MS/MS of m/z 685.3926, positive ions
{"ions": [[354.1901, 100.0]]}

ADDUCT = [2M+Na]+
FORMULA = C17H25N5O2
FRAGMENTS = 354.1901 C17H25N5NaO2+
INSTRUMENT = Bruker timsTOF Pro 2
COLLISION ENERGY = 20/40/60 eV combined
CCS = 265.4
